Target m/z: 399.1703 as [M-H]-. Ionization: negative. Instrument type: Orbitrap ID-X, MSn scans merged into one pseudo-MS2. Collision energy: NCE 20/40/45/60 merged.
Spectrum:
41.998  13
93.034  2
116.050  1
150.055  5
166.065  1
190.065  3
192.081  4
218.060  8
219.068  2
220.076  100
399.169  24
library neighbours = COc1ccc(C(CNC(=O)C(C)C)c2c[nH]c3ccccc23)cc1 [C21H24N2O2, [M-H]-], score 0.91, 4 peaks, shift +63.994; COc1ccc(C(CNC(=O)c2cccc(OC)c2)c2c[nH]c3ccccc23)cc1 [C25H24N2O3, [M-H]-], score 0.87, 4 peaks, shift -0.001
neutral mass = 400.1787
candidate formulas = C17H34ClO6P (-1.4 ppm), C25H24N2O3 (-2.8 ppm), C16H31F2N2O3PS (+3.7 ppm), C19H38Cl2S2 (-4.1 ppm); 54 CHNOPSFCl formulas within 5 ppm
formula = C25H24N2O3
fragments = 220.076 C15H10NO-, 218.060 C15H8NO-, 192.081 C14H10N-, 150.055 C8H8NO2-, 41.998 CNO-
smiles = COc1ccc(C(CNC(=O)c2ccccc2OC)c2c[nH]c3ccccc23)cc1
